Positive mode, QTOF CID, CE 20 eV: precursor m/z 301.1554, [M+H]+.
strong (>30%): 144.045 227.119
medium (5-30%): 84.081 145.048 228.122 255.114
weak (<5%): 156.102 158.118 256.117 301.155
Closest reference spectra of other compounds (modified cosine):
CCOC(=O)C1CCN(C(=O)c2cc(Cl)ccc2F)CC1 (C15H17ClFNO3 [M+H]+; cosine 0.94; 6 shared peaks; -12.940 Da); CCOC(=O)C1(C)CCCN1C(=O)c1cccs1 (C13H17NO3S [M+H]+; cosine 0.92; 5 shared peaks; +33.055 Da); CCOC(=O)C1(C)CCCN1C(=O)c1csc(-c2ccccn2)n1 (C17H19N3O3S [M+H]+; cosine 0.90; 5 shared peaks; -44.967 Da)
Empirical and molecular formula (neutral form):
C17H20N2O3
Give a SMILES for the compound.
CCOC(=O)C1(NC(=O)c2cc3ccccc3[nH]2)CCCC1
